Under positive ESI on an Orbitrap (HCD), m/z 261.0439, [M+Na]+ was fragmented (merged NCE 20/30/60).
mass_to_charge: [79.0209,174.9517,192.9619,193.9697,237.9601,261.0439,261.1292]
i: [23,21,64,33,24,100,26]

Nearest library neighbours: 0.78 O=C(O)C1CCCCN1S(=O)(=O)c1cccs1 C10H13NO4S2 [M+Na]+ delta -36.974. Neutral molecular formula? C11H8F2N2O2.
